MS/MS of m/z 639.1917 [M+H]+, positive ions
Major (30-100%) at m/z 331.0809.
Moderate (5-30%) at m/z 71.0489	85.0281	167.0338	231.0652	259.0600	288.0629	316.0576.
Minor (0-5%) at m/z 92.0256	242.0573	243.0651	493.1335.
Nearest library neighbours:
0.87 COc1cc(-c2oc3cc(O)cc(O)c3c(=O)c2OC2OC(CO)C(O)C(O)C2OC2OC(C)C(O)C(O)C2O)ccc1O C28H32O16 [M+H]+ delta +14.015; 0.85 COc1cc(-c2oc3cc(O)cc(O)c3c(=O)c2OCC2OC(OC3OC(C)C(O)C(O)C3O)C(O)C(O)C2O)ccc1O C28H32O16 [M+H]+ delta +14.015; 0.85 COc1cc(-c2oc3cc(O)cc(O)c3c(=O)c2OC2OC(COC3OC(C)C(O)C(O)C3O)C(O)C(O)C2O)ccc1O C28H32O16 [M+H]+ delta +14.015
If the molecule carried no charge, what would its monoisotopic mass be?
638.1847
Possible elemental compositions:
C33H28FN6O5P (+0.2 ppm), C29H34O16 (-0.4 ppm), C24H36F5N2O8PS (-0.9 ppm), C21H40ClF4N2O9PS (+4.3 ppm); 536 CHNOPSFCl formulas within 5 ppm
Identify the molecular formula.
C29H34O16
What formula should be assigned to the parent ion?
C29H35O16+
npclassifier:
Shikimates and Phenylpropanoids / Flavonoids / Flavonols
Functional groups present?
phenol; alcohol; methoxy; glycoside; benzene ring
Compound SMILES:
COc1cc(O)c2c(=O)c(OC3OC(COC4OC(C)C(O)C(O)C4O)C(O)C(O)C3O)c(-c3ccc(OC)c(O)c3)oc2c1
Record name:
Ombuoside
Which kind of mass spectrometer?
Orbitrap ID-X, MSn scans merged into one pseudo-MS2
Energy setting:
merged NCE 15/20/40/60
